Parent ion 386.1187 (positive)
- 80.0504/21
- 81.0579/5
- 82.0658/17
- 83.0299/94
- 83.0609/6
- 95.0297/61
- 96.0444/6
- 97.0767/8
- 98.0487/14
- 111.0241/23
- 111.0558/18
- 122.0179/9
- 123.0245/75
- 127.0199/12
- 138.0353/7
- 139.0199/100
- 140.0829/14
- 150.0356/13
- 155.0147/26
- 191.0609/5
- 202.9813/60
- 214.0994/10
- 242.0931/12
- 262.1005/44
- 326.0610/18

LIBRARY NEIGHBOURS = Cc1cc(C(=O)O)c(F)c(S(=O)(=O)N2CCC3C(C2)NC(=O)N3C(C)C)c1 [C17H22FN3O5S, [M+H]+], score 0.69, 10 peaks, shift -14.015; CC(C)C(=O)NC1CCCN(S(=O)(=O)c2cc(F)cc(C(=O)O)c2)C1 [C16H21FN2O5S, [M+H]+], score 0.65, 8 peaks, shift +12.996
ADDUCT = [M+H]+
NEUTRAL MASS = 385.1108
CANDIDATE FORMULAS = C16H26ClF2NOS2 (+0.5 ppm), C11H23F4N3O3S2 (-0.7 ppm), C16H20FN3O5S (+1.7 ppm), C14H17F2N7O2S (-4.7 ppm), C10H23Cl2F2N5O4 (+5.0 ppm); 133 CHNOPSFCl formulas within 10 ppm
FORMULA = C16H20FN3O5S
FRAGMENTS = 202.9813 C7H4FO4S+, 139.0199 C7H4FO2+, 123.0245 C7H4FO+, 111.0241 C6H4FO+, 95.0297 C6H4F+
NAME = 4-{[(3aR,7aS)-2-oxo-1-(propan-2-yl)-octahydro-1H-imidazo[4,5-c]pyridin-5-yl]sulfonyl}-3-fluorobenzoic acid
SMILES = CC(C)N1C(=O)NC2CN(S(=O)(=O)c3ccc(C(=O)O)cc3F)CCC21
INSTRUMENT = Bruker timsTOF Pro 2
COLLISION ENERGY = 60 eV
CCS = 183.9
